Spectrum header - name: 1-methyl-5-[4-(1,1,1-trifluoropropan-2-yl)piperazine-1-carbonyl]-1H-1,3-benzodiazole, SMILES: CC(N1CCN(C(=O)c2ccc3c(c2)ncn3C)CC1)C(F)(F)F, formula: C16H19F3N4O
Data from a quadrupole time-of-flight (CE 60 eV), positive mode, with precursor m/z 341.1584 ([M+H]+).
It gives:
132.068 100 C8H8N2+
131.061 43 C8H7N2+
159.056 37 C9H7N2O+
146.084 12
188.082 4 C10H10N3O+
104.050 4
92.050 4 C6H6N+
188.119 3 C11H14N3+
Collision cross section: 186.3
